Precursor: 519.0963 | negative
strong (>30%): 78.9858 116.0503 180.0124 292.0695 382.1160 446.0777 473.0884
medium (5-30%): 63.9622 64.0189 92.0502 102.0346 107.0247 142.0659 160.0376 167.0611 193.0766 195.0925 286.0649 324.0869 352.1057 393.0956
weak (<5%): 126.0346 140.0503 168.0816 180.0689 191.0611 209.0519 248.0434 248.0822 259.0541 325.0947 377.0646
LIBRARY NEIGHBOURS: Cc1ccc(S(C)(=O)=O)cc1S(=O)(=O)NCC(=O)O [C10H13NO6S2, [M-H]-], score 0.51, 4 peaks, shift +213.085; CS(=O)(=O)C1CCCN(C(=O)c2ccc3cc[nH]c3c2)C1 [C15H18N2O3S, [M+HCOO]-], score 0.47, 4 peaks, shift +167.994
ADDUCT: [M+HCOO]-
FORMULA: C22H17F3N4O3S
FRAGMENTS: 473.0884 C22H16F3N4O3S-; 446.0777 C21H15F3N3O3S-; 180.0124 C8H6NO2S-; 116.0503 C8H6N-; 78.9858 CH3O2S-
INSTRUMENT: Orbitrap ID-X
COLLISION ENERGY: NCE 15/20/60 merged
